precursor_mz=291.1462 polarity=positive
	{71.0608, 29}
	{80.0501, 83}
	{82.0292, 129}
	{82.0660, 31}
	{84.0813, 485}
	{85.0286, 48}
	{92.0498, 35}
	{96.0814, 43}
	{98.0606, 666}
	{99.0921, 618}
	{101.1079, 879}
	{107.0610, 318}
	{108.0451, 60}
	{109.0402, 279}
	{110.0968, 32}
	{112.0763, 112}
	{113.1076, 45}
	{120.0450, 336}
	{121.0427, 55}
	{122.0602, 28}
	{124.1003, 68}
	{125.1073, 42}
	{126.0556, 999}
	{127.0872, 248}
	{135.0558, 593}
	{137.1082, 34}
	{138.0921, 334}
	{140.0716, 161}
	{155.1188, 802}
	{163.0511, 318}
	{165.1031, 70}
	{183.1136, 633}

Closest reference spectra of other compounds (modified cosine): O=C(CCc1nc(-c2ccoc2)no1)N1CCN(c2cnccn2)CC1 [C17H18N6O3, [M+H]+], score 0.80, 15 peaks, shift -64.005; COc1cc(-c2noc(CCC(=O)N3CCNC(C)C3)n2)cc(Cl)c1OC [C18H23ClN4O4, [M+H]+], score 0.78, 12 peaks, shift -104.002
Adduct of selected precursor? [M+H]+
Formulas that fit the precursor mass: C13H23ClN2O3 (-2.7 ppm), C14H18N4O3 (+3.6 ppm), C14H26O2S2 (+5.2 ppm), C8H19N8O2P (+7.1 ppm), C11H19F5N2O (-9.8 ppm); 20 CHNOPSFCl formulas within 10 ppm
What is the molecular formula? C14H18N4O3
Identify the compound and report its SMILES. CC1CNCCN1C(=O)CCc1nc(-c2ccoc2)no1
MS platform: Bruker timsTOF Pro 2
Energy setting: 40 eV
CCS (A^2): 164.5
